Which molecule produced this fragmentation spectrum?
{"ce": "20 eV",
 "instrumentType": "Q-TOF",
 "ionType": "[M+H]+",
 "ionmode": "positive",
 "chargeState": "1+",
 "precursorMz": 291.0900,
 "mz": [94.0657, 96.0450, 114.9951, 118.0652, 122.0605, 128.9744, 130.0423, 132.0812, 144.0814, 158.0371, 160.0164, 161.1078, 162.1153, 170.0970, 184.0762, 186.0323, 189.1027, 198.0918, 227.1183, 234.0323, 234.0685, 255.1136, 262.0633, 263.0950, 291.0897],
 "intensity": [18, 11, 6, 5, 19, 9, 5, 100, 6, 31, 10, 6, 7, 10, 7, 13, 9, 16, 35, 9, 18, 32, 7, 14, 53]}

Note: [M+H]+ assumed; M = 291.0900 - 1.0073 = 290.0827 Da.
Against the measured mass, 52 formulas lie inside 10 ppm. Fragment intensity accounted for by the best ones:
C11H16FN2O4P -1.5 ppm, 90%
C15H15ClN2O2 +1.8 ppm, 100%
C12H16ClFN2O3 -2.2 ppm, 90%
C14H15N2O3P +2.4 ppm, 92%
In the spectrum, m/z 255.1136 is attributed to C15H15N2O2+ from C15H15ClN2O2, which C14H15N2O3P cannot reproduce.
Scoring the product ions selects C15H15ClN2O2 (mass error +1.8 ppm, RDBE 9).
Going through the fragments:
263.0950 C14H16ClN2O+, loss of carbon monoxide (CO)
255.1136 C15H15N2O2+, loss of hydrogen chloride (ClH)
234.0685 C13H13ClNO+, loss of C2H3NO
227.1183 C14H15N2O+, loss of CHClO
198.0918 C13H12NO+, loss of C2H4ClNO
186.0323 C8H9ClNO2+, loss of C7H7N
132.0812 C9H10N+, loss of C6H6ClNO2
96.0450 C5H6NO+, loss of C10H10ClNO
94.0657 C6H8N+, loss of C9H8ClNO2
Fragment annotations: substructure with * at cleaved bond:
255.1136 *c1ccc(C(=O)N2CCN(C)Cc3ccccc32)o1
132.0812 *CN(C)Cc1ccccc1*
Identity: 1-(5-chlorofuran-2-carbonyl)-4-methyl-2,3,4,5-tetrahydro-1H-1,4-benzodiazepine, C15H15ClN2O2, structure CN1CCN(C(=O)c2ccc(Cl)o2)c2ccccc2C1.
